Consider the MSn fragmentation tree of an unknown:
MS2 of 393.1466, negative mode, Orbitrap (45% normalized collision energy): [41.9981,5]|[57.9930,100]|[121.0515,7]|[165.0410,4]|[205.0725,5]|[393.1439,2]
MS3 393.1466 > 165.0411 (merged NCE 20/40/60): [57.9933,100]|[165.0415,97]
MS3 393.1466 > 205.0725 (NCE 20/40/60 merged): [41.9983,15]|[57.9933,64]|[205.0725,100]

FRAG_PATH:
C20H18FN6O2- -(C14H13FN2)-> C6H5N4O2-
C20H18FN6O2- -(C11H9FN2)-> C9H9N4O2-
Q: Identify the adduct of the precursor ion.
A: [M-H]-
Q: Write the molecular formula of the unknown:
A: C20H19FN6O2
Q: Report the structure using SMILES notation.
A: O=C(NO)c1cnc(N2CC3C(C2)C3NCc2ccc3cc(F)ccc3n2)nc1
Q: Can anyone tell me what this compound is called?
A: Nanatinostat
